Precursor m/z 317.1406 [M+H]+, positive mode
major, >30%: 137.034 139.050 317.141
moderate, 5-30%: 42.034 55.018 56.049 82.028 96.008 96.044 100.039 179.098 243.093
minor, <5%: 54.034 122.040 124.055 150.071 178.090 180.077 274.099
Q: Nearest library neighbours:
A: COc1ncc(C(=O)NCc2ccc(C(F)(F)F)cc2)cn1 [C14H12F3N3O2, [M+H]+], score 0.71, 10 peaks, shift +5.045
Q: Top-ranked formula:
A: C16H17FN4O2
Q: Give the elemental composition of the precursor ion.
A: C16H18FN4O2+
Q: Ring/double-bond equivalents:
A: 10
Q: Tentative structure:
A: COc1ncc(C(=O)N2CCN(c3ccccc3F)CC2)cn1
Q: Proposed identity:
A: 5-[4-(2-FLUOROPHENYL)PIPERAZINE-1-CARBONYL]-2-METHOXYPYRIMIDINE
Q: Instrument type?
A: Orbitrap ID-X
Q: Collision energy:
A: stepped or merged NCE 20/30/60
